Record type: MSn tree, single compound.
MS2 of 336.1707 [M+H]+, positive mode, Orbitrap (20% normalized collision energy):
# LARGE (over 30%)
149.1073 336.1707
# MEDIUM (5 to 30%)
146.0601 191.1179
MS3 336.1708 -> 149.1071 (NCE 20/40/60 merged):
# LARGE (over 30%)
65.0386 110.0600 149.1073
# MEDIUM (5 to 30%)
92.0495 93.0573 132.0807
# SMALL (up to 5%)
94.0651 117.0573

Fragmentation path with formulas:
C20H22N3O2+ -(C11H9NO2)-> C9H13N2+
State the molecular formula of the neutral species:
C20H21N3O2
SMILES:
O=C1CC(CC(=O)N(Cc2ccccn2)C2CC2)c2ccccc2N1
